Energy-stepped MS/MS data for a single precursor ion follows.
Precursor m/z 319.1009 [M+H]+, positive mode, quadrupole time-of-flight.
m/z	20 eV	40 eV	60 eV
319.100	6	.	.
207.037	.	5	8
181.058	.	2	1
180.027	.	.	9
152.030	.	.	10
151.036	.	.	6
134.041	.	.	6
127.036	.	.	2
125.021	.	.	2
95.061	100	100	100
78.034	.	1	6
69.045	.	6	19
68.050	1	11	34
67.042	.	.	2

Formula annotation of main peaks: 95.061 C5H7N2+, 69.045 C3H5N2+
What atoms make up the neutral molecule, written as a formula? C15H12F2N4O2
What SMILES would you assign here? O=C(OCCc1cn[nH]c1)c1c[nH]nc1-c1c(F)cccc1F
What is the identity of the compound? 2-(1H-pyrazol-4-yl)ethyl 3-(2,6-difluorophenyl)-1H-pyrazole-4-carboxylate
